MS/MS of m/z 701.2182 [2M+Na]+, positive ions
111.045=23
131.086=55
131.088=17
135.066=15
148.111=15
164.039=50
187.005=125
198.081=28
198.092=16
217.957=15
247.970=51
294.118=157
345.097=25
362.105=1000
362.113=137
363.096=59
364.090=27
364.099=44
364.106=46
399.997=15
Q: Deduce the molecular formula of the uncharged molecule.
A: C16H21NO5S
Q: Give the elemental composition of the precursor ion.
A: C32H42N2NaO10S2+
Q: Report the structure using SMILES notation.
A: CCC(CNC(=O)C1CCCS1(=O)=O)(C(=O)O)c1ccccc1
Q: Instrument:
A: Bruker timsTOF Pro 2
Q: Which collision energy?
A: 60 eV
Q: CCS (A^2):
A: 249.5
